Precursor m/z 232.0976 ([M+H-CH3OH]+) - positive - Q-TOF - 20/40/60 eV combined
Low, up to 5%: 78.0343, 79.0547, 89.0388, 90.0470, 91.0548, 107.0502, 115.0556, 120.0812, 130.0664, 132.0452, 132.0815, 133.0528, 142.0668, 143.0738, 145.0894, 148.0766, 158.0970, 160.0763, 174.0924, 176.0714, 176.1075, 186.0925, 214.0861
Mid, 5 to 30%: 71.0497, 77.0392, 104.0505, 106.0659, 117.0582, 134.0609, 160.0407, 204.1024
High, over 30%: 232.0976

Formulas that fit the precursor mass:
C7H17N7O2S (+0.4 ppm), C7H14F5N5 (-1.5 ppm), C14H17NO4 (+3.0 ppm), C8H18N5O3P (+6.9 ppm); 16 CHNOPSFCl formulas within 10 ppm
Elemental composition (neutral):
C14H17NO4
Product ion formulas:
204.1024 C12H14NO2+; 77.0392 C6H5+; 71.0497 C4H7O+
Mass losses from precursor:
CO (carbon monoxide) to 204.1024
RDBE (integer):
7
Functional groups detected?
ester, amide, methoxy, benzene ring
What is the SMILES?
COC(=O)c1ccc(C)c(NC(=O)C2CCCO2)c1
Which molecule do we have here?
methyl 4-methyl-3-(oxolane-2-amido)benzoate
